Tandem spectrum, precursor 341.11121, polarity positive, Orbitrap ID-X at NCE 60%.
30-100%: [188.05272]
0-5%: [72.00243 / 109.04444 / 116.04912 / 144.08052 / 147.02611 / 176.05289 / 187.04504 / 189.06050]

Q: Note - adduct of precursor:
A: [M+H]+
Q: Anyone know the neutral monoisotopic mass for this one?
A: 340.1046
Q: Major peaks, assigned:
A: 189.06050 C11H11NS+, 188.05272 C11H10NS+, 187.04504 C11H9NS+, 109.04444 C7H6F+
Q: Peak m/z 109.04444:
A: C7H6F+
Q: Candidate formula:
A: C19H17FN2OS
Q: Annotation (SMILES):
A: Cc1csc(-c2ccc(CNC(=O)Cc3cccc(F)c3)cc2)n1
Q: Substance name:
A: 2-(3-FLUOROPHENYL)-N-{[4-(4-METHYL-1,3-THIAZOL-2-YL)PHENYL]METHYL}ACETAMIDE
